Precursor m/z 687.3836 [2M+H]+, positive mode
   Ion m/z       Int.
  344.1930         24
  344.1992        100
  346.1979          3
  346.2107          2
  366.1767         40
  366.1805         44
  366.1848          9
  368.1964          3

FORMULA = C19H25N3O3
PRECURSOR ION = C38H51N6O6+
SMILES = COc1ccc(CC(C)C(=O)N2CCCCC2c2noc(C)n2)cc1
INSTRUMENT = Bruker timsTOF Pro 2
COLLISION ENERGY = 20 eV
CCS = 256.6
